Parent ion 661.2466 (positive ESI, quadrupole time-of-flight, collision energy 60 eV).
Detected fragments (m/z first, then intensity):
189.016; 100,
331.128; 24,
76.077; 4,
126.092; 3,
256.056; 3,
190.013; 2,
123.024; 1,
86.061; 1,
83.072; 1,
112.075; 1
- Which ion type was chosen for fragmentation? [2M+H]+
- MolecularFormula: C15H17F3N2O3
- Peak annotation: 189.016 C8H4F3O2+; 126.092 C7H12NO+; 76.077 C3H10NO+
- State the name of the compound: (4aS,7aR)-4-methyl-6-[2-(trifluoromethoxy)benzoyl]-octahydropyrrolo[3,4-b][1,4]oxazine
- Annotation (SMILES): N1(C)CCOC2CN(C(=O)c3ccccc3OC(F)(F)F)CC21
